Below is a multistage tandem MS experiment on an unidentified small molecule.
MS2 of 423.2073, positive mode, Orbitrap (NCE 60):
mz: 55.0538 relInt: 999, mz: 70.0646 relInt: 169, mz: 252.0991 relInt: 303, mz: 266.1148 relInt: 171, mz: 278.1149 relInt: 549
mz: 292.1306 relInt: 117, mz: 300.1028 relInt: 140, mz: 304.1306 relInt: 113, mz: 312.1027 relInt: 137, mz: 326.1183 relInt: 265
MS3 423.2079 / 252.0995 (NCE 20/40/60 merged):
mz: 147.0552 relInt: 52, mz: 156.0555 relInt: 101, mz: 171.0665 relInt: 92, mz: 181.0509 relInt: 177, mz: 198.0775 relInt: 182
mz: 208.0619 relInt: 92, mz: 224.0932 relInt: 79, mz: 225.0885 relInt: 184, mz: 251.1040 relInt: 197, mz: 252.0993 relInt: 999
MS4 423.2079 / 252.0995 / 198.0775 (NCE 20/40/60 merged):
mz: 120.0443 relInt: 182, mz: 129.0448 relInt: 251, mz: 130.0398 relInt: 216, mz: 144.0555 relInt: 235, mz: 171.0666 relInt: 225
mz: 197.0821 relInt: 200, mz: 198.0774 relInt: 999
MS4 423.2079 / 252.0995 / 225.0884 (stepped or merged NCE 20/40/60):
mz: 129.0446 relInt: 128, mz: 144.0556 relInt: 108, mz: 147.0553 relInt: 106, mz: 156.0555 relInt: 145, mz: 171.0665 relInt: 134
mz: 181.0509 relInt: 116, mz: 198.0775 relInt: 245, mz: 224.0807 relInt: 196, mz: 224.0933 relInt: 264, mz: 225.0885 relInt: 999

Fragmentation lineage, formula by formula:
C21H27N8S+, minus C9H17NS gives C12H10N7+, minus C2H2N2 gives C10H8N5+
C21H27N8S+, minus C9H17NS gives C12H10N7+, minus CHN gives C11H9N6+
Q: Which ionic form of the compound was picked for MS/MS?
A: [M+H]+
Q: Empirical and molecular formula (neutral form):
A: C21H26N8S
Q: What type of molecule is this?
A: Piperazines
Q: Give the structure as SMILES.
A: CSc1ccccc1Nc1nc(N2CCNCC2)nc2c(NCC3CC3)ncnc12
Q: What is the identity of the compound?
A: KHK-IN-1
